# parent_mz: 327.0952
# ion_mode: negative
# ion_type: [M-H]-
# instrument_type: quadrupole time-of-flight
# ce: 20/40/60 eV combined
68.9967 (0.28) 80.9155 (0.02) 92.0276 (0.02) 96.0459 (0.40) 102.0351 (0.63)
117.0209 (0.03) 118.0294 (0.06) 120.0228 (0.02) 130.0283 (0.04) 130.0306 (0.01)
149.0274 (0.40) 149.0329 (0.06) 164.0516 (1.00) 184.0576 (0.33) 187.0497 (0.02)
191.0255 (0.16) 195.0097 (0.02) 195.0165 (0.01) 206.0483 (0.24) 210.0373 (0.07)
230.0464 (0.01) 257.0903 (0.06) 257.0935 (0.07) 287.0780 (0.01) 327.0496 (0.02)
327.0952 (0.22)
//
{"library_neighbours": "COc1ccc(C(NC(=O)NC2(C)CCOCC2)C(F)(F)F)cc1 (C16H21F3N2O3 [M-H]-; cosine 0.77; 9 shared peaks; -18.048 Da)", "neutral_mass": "328.1035", "formula": "C15H15F3N2O3", "rdbe": "8", "smiles": "N(Cc1ccco1)C(=O)NC(c1ccc(OC)cc1)C(F)(F)F"}
